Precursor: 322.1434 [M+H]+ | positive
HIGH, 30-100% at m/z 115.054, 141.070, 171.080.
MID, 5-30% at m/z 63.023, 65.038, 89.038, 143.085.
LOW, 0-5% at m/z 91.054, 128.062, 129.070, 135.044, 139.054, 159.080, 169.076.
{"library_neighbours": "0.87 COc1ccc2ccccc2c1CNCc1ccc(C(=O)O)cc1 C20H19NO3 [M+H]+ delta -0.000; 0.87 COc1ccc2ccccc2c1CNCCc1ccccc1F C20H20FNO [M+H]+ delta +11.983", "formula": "C20H19NO3", "fragments": "171.080 C12H11O+, 143.085 C11H11+, 141.070 C11H9+, 115.054 C9H7+, 91.054 C7H7+, 89.038 C7H5+, 65.038 C5H5+, 63.023 C5H3+", "diagnostic_ions": "91.054 = benzyl/tropylium", "smiles": "c1c(CNCc2c(OC)ccc3ccccc23)ccc2c1OCO2", "instrument": "Orbitrap ID-X, MSn scans merged into one pseudo-MS2", "collision_energy": "NCE 15/20/40/60 merged"}
